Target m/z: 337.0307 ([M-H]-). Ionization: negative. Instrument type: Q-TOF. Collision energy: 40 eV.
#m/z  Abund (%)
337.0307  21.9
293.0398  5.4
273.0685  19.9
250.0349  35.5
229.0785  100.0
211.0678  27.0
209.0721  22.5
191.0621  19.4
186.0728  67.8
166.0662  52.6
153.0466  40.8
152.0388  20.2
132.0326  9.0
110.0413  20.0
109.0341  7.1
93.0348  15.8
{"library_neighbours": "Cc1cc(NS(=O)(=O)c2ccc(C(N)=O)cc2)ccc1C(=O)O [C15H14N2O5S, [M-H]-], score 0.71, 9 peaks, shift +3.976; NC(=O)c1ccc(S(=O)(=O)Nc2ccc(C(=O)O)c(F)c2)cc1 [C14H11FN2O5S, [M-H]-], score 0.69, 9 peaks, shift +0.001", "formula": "C14H11FN2O5S", "groups": "carboxylic acid, amide, aniline nitrogen, sulfonamide, benzene ring, aryl fluoride", "smiles": "NC(=O)c1ccc(NS(=O)(=O)c2ccc(C(=O)O)cc2)c(F)c1"}
